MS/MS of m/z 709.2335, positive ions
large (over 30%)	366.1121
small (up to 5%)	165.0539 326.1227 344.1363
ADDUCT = [2M+Na]+
FORMULA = C19H18FNO4
GROUPS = carboxylic acid, amide, methoxy, benzene ring, aryl fluoride
SMILES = N(Cc1ccc(OC)c(C(=O)O)c1)C(=O)C1CC1c1cccc(F)c1
INSTRUMENT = Bruker timsTOF Pro 2
COLLISION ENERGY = 40 eV
CCS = 250.0
